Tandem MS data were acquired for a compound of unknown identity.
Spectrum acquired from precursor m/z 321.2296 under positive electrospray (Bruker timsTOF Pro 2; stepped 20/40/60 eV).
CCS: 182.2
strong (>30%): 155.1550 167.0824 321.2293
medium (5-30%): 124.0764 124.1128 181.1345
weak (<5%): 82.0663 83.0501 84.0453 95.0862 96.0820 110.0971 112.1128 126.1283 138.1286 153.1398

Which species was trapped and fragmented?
[M+H]+
Determine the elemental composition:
C17H28N4O2
Suggested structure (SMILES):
Cc1nc(CCNC(=O)N2CCC3(CCCN(C)C3)C2)c(C)o1
